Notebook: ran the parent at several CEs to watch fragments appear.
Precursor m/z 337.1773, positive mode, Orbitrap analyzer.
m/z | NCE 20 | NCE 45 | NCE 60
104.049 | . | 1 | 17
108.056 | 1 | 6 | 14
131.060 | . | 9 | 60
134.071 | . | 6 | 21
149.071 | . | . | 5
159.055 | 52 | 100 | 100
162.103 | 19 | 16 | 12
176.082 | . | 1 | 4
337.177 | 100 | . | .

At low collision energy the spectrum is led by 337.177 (C18H21N6O+); at high energy, 159.055 (C9H7N2O+) takes over.
Determine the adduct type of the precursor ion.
[M+H]+
What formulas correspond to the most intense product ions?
162.103 C9H12N3+, 159.055 C9H7N2O+, 134.071 C7H8N3+, 131.060 C8H7N2+, 108.056 C5H6N3+
Molecular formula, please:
C18H20N6O
SMILES:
C1(NC(=O)c2ccn3c(C)cnc3c2)CCCN(c2ncccn2)C1
